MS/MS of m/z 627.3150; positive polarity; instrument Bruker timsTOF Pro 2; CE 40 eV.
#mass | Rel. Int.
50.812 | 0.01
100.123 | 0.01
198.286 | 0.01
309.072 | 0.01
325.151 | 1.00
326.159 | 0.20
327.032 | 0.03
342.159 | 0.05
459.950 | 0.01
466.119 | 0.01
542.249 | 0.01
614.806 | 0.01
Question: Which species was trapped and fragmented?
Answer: [2M+Na]+
Question: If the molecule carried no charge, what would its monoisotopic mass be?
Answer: 302.1630
Question: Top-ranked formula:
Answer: C17H22N2O3
Question: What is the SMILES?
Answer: CC(C)(O)C(C)(C)NC(=O)Cn1ccc(=O)c2ccccc21
Question: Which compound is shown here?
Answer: N-(3-hydroxy-2,3-dimethylbutan-2-yl)-2-(4-oxo-1,4-dihydroquinolin-1-yl)acetamide
